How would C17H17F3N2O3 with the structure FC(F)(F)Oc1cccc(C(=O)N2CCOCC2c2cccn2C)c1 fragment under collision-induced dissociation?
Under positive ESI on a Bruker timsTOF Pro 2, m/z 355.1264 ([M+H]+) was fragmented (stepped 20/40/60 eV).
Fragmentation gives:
strong (>30%): 189.0167 [C8H4F3O2+] 274.0693 [C12H11F3NO3+]
medium (5-30%): 95.0296 124.0761 [C7H10NO+] 161.0215 [C7H4F3O+] 232.0588 [C10H9F3NO2+]
weak (<5%): 75.0233 [C6H3+] 94.0657 [C6H8N+] 96.0814 [C6H10N+]
